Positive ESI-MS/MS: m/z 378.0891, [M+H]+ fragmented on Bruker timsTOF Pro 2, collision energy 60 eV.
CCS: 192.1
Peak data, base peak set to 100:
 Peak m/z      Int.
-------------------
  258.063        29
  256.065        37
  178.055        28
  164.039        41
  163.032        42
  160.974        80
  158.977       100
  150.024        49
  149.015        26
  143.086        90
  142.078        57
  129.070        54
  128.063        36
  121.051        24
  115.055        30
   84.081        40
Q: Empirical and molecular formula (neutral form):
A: C17H17Cl2N5O
Q: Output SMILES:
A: c1(Cl)cccc(Cl)c1C1CCN(C(=O)C(C)n2cnc(C#N)n2)CC1
